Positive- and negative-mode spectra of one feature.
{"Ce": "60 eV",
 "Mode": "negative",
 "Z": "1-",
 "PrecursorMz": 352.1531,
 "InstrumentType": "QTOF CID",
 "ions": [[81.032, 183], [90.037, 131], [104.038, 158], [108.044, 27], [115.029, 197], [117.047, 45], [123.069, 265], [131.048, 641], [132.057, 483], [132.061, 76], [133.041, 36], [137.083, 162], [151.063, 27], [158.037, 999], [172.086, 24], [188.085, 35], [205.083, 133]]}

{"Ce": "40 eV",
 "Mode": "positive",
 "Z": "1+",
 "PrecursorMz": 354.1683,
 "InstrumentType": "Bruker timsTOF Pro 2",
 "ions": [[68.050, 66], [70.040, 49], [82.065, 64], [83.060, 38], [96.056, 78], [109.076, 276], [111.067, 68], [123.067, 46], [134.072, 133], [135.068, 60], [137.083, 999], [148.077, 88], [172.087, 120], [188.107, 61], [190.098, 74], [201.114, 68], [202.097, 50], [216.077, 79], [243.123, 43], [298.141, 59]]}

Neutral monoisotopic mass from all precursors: 353.1604 from 352.1531 as [M-H]-; 353.1610 from 354.1683 as [M+H]+.
Question: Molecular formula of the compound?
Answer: C17H19N7O2
Question: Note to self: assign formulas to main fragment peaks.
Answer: from the [M+H]+ precursor, 216.077 C11H10N3O2+, 172.087 C10H10N3+, 148.077 C9H10NO+, 137.083 C6H9N4+, 134.072 C7H8N3+
Question: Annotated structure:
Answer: CCC(=O)Nc1cccc(-c2noc(C3Cn4cnnc4CN3C)n2)c1
Question: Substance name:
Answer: N-[3-(5-{7-methyl-5H,6H,7H,8H-[1,2,4]triazolo[4,3-a]pyrazin-6-yl}-1,2,4-oxadiazol-3-yl)phenyl]propanamide
